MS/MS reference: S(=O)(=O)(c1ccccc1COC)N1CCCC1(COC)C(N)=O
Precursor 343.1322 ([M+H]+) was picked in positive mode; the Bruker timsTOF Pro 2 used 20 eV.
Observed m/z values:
Ion m/z	rel. int.
114.092	100
139.087	38
141.103	30
185.027	86
279.081	17
294.080	22
298.111	23
311.107	59
